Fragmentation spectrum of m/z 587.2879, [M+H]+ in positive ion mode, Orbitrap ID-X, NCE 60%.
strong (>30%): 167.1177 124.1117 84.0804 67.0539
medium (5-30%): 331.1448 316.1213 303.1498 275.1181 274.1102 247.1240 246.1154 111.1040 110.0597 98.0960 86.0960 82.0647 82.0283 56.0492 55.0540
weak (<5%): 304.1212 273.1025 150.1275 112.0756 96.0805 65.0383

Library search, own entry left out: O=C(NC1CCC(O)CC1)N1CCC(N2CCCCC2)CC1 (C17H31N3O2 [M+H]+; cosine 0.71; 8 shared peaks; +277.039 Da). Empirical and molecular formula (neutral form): C33H38N4O6. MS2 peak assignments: 167.1177 C9H15N2O+; 124.1117 C8H14N+; 86.0960 C5H12N+; 84.0804 C5H10N+; 67.0539 C5H7+. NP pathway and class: Alkaloids / Tryptophan alkaloids / Pyrroloquinoline alkaloids. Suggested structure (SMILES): CCc1c2c(nc3ccc(OC(=O)N4CCC(N5CCCCC5)CC4)cc13)-c1cc3c(c(=O)n1C2)COC(=O)C3(O)CC. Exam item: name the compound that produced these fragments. irinotecan.
